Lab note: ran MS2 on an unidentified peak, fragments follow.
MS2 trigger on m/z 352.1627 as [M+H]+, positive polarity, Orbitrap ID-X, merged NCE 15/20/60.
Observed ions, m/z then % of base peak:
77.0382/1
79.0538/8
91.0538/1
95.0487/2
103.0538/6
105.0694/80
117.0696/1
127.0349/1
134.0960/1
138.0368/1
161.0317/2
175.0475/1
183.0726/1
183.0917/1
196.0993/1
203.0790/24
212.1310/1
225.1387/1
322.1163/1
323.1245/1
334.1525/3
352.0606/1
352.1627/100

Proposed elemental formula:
C18H20F3N3O
Top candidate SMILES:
O=C(Cn1nc(C(F)(F)F)c2c1CCCC2)NCCc1ccccc1
